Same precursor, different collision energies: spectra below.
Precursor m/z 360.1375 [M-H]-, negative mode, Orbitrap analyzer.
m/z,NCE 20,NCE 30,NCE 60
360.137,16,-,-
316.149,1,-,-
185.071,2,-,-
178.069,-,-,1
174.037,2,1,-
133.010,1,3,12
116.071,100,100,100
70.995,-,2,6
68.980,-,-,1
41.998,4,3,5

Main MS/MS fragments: 116.071 C5H10NO2-
What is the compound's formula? C18H23N3O3S
Structure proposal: CCCc1cc(-c2nc(CC(=O)NC(C(=O)O)C(C)C)cs2)ccn1
